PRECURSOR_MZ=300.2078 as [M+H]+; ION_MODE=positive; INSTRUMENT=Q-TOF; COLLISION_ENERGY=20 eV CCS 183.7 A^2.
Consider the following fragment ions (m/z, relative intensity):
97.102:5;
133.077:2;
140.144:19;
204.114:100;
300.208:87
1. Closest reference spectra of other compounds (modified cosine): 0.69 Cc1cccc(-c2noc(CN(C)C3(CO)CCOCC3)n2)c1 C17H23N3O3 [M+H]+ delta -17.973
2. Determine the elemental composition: C18H25N3O
3. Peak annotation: 204.114 C11H14N3O+, 140.144 C9H18N+, 97.102 C7H13+
4. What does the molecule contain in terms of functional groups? amide, tertiary amine, nitrile, benzene ring
5. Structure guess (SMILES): CC1CCCC(N(C)CC(=O)NCc2ccc(C#N)cc2)C1
